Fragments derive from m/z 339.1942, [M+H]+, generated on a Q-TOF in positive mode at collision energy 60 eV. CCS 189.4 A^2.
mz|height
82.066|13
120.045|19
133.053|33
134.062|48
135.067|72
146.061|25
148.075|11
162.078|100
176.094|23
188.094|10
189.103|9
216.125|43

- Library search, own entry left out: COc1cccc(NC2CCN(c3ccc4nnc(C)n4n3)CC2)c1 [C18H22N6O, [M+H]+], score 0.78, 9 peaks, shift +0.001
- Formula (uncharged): C18H22N6O
- Which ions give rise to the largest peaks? 216.125 C11H14N5+; 162.078 C7H8N5+; 135.067 C6H7N4+; 134.062 C8H8NO+; 133.053 C6H5N4+
- Elucidated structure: COc1ccccc1NC1CCN(c2ccc3nnc(C)n3n2)CC1
- Which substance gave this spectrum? N-(2-methoxyphenyl)-1-{3-methyl-[1,2,4]triazolo[4,3-b]pyridazin-6-yl}piperidin-4-amine
